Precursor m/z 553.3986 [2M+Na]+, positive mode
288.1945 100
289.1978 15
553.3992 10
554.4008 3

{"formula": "C16H27NO2", "instrument": "Bruker timsTOF Pro 2", "collision_energy": "20 eV", "ccs": "240.1"}
